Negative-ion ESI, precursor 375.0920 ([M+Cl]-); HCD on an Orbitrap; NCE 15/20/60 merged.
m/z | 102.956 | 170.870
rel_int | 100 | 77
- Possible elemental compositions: C19H17FN2O3 (+0.8 ppm), C12H25N2O5PS (+1.2 ppm), C13H18FN6O2P (+3.9 ppm), C22H16N2O2 (+4.2 ppm); 36 CHNOPSFCl formulas within 5 ppm
- Best-fit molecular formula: C19H17FN2O3
